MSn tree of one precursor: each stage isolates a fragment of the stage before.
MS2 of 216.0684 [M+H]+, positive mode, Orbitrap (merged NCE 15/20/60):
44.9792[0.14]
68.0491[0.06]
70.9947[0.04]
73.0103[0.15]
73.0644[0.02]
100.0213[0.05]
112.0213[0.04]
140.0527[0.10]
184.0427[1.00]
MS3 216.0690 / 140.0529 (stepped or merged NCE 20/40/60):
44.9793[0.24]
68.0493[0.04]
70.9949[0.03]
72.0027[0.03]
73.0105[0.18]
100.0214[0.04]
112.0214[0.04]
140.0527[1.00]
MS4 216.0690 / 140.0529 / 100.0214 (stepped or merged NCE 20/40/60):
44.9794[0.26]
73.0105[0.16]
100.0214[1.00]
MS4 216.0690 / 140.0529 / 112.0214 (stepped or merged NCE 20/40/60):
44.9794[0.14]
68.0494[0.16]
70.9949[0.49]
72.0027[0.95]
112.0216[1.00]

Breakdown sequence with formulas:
C9H14NO3S+, minus C2H4O3 gives C7H10NS+, minus C3H4 gives C4H6NS+
C9H14NO3S+, minus C2H4O3 gives C7H10NS+, minus C2H4 gives C5H6NS+
What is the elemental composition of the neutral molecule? C9H13NO3S. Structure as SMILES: COC(C)(C)c1nc(C)c(C(=O)O)s1.
